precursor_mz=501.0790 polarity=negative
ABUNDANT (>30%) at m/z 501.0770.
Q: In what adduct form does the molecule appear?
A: [M-H]-
Q: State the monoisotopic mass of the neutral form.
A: 502.0864
Q: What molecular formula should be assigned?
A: C24H12F6N4O2
Q: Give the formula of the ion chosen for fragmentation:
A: C24H11F6N4O2-
Q: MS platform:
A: Orbitrap ID-X
Q: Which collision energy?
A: NCE 20%
